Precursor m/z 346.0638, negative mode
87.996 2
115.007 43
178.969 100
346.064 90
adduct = [M-H]-
formula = C13H18ClN3O4S
smiles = Cn1ncc(Cl)c1S(=O)(=O)N1C(C(=O)O)CC2CCCCC21
instrument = Bruker timsTOF Pro 2
collision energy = 20 eV
ccs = 171.2
